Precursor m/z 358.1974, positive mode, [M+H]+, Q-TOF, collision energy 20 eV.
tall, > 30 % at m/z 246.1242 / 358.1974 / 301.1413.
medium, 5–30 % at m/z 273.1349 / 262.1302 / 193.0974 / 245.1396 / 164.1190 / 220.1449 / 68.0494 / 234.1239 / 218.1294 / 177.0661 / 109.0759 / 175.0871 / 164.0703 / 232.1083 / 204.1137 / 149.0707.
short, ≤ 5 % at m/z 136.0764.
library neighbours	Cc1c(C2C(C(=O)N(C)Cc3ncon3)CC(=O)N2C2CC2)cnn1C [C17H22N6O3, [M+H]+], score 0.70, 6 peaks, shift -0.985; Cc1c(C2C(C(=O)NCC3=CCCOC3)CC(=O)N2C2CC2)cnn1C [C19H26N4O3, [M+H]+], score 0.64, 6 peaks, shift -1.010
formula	C17H23N7O2
fragments	301.1413 C14H17N6O2+, 273.1349 C14H17N4O2+, 262.1302 C12H16N5O2+, 246.1242 C13H16N3O2+, 193.0974 C10H13N2O2+
rdbe	10
smiles	Cc1c(C2C(C(=O)NCc3cnnn3C)CC(=O)N2C2CC2)cnn1C
